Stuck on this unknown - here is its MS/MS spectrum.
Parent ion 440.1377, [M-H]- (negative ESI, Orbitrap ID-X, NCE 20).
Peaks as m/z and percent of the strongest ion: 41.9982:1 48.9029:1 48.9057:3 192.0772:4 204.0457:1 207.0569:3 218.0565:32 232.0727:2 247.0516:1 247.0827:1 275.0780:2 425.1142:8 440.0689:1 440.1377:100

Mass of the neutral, [M-H]- basis: 440.1377 + 1.0073 = 441.1450 Da
The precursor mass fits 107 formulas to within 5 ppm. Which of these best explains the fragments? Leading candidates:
C12H22F2N9O5P 0.0 ppm, 93%
C21H20FN5O5 +0.3 ppm, 93%
C20H26F2N3O2PS -0.4 ppm, 91%
C10H24F4N9O2PS +0.5 ppm, 93%
C19H22F3N5O2S +0.8 ppm, 91%
Tied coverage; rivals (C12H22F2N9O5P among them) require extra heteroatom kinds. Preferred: C21H20FN5O5, +0.3 ppm, RDBE 14.
Fragment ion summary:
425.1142 C20H16FN5O5-, loss of a methyl radical (CH3)
218.0565 C10H8N3O3-, loss of C11H11FN2O2
192.0772 C9H10N3O2-, loss of C12H9FN2O3
Record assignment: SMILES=c1(OC)cc2nc(NC(=O)CN3C(=O)NC(C)(c4ccc(F)cc4)C3=O)[nH]c2cc1OC; formula=C21H20FN5O5
